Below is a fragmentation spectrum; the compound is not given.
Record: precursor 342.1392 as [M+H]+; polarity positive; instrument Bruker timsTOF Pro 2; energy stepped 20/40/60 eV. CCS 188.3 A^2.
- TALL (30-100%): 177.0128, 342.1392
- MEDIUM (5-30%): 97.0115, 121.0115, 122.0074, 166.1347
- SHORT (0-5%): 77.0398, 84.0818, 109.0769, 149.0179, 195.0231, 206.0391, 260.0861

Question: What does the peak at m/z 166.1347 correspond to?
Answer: C9H16N3+
Question: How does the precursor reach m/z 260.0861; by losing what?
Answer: C4H6N2
Question: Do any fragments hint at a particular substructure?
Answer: 84.0818 = tetrahydropyridinium (piperidine type)
Question: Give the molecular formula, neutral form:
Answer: C17H19N5OS
Question: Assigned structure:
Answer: Cc1n[nH]cc1C1CCN(C(=O)c2cc(-c3cccs3)n[nH]2)CC1
